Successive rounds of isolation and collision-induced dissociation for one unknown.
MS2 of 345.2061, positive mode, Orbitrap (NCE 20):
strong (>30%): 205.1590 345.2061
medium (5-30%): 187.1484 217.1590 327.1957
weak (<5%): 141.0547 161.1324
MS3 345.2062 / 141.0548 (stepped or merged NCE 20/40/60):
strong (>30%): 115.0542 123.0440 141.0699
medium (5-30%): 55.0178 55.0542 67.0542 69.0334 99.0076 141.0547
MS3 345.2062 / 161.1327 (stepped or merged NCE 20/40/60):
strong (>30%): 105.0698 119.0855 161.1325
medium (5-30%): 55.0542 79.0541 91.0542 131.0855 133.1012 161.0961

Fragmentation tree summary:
C21H29O4+, minus C14H20O gives C7H9O3+
C21H29O4+, minus C9H12O4 gives C12H17+
1. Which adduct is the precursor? [M+H]+
2. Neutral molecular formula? C21H28O4
3. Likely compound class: Organoheterocyclic compounds / Naphthopyrans
4. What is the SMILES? CC1CC(=O)C2=C(O1)OC1(C)CCC3C(C)(C)C=CC(=O)C3(C)C1C2
